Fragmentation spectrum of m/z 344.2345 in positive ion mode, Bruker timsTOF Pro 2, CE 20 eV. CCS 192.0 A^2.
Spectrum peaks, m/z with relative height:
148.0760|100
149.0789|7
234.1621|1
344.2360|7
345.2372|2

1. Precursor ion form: [M+H]+
2. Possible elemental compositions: C13H29N9S (+1.6 ppm), C20H29N3O2 (+3.6 ppm), C17H33ClF3N (+5.4 ppm), C15H27F2N7 (-6.9 ppm), C15H29F4N3O (+7.4 ppm); 19 CHNOPSFCl formulas within 10 ppm
3. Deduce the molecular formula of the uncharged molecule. C20H29N3O2
4. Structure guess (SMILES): CN(C)c1ccc(C(=O)NC2CCN(C(=O)C3CCCCC3)C2)cc1
